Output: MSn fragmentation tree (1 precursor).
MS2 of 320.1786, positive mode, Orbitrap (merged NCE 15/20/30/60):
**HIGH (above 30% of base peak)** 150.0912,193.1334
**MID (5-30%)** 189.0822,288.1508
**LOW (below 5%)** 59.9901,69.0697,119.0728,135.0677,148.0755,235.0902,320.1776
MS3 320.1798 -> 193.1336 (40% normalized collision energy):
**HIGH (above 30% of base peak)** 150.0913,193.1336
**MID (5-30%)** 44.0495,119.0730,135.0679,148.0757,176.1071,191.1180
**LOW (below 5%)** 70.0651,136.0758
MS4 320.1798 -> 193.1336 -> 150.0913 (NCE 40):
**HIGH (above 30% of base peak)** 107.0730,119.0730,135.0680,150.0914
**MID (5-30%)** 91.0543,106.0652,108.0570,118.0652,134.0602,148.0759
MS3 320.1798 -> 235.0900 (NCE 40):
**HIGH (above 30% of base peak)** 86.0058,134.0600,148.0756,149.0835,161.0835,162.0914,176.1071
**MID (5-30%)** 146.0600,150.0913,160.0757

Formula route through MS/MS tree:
C17H26N3OS+ -(C6H9NS)-> C11H17N2O+ -(C2H5N)-> C9H12NO+
C17H26N3OS+ -(C5H11N)-> C12H15N2OS+
ADDUCT: [M+H]+
FORMULA: C17H25N3OS
SMILES: COc1cccc(N2CCN(C(=S)NC3CCCC3)CC2)c1
NAME: N-cyclopentyl-4-(3-methoxyphenyl)piperazine-1-carbothioamide
